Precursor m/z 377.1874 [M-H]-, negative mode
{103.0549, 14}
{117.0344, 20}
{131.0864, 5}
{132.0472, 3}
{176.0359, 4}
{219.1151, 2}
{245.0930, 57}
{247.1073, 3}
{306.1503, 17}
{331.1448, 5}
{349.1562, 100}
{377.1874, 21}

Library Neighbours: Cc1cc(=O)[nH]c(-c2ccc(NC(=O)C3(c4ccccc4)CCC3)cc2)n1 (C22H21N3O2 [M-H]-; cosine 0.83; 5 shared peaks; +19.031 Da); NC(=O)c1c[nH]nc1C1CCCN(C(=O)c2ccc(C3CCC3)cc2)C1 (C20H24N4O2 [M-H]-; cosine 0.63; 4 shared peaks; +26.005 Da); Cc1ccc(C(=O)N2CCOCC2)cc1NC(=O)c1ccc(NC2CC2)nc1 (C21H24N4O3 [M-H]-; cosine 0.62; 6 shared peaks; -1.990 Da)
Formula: C23H26N2O3
Neutral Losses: C2H4 (ethylene) to 349.1562
Groups: amide, benzene ring, morpholine
Smiles: Cc1ccc(C(=O)N2CCOCC2)cc1NC(=O)C1(c2ccccc2)CCC1
Instrument: Bruker timsTOF Pro 2
Collision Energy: 40 eV
Ccs: 196.1
